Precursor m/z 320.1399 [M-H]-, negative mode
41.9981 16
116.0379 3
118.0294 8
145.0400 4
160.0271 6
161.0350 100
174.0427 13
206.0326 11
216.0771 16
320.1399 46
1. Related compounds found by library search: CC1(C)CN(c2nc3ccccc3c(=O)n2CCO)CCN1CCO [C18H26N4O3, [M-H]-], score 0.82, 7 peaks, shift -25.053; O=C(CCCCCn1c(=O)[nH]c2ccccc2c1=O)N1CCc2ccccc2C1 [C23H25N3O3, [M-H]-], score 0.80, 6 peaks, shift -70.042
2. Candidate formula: C19H19N3O2
3. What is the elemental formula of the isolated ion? C19H18N3O2-
4. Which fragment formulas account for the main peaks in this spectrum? 216.0771 C11H10N3O2-; 161.0350 C8H5N2O2-; 41.9981 CNO-
5. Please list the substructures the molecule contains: tertiary amine; benzene ring; pyrimidine
6. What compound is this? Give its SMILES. O=c1[nH]c2ccccc2c(=O)n1CCN1CCc2ccccc2C1
7. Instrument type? Orbitrap ID-X
8. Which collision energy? NCE 45
